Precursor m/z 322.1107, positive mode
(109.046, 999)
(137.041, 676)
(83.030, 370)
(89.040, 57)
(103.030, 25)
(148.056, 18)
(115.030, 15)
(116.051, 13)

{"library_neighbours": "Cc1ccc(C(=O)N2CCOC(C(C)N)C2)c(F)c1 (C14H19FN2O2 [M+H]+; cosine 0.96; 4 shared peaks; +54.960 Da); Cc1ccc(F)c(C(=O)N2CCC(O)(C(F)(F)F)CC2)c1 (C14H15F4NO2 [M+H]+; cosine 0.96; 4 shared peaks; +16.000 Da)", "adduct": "[M+H]+", "formula": "C17H12FN5O", "smiles": "Cc1ccc(C(=O)Nc2cnn(-c3ncccc3C#N)c2)c(F)c1", "instrument": "Bruker timsTOF Pro 2", "collision_energy": "60 eV", "ccs": "176.6"}
